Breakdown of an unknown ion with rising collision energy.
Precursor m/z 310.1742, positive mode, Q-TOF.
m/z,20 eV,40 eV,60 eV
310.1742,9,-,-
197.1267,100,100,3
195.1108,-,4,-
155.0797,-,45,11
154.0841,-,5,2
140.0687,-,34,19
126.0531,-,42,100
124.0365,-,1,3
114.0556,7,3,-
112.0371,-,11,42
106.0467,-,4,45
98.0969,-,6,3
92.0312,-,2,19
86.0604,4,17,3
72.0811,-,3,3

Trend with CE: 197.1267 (C8H16F3N2+) dominant early, 126.0531 (C4H7F3N+) dominant late.
Q: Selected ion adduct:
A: [M+H]+
Q: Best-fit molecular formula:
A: C13H22F3N3O2
Q: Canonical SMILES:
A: CC(=O)NC(C)C(=O)N1CCN(CC(F)(F)F)CC(C)C1
